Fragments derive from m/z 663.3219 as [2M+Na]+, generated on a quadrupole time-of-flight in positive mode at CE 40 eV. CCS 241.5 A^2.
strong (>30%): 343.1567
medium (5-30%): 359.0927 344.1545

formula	C16H21FN4O2
